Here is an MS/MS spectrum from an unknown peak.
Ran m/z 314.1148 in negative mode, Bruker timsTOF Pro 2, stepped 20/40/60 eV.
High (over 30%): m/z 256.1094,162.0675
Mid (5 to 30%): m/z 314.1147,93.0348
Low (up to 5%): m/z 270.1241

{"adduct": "[M-H]-", "formula": "C16H17N3O4", "smiles": "c1cc(OCC(=O)O)cc(C(=O)Nc2[nH]nc(C3CC3)c2C)c1"}
